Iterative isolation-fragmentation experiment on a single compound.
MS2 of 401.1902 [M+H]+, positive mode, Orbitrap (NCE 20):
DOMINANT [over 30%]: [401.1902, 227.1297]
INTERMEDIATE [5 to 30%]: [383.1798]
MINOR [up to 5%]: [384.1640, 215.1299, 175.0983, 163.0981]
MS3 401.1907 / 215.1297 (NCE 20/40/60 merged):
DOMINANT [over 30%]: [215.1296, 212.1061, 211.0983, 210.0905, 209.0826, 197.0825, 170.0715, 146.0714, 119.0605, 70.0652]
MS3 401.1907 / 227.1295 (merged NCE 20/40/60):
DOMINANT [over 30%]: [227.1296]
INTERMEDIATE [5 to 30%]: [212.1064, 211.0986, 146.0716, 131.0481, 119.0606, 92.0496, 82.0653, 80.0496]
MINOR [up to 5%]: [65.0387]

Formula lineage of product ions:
C20H23F2N6O+, minus C8H8F2N2O gives C12H15N4+
C20H23F2N6O+, minus C7H8F2N2O gives C13H15N4+
Formula: C20H22F2N6O
In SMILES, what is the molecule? CCc1c[nH]c2ncnc(N3CCC(N)(CNC(=O)c4ccc(F)cc4F)C3)c12
